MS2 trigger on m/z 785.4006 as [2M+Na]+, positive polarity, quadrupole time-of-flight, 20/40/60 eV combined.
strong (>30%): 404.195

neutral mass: 381.2052
formula: C22H27N3O3
precursor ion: C44H54N6NaO6+
fragments: 404.195 C22H27N3NaO3+
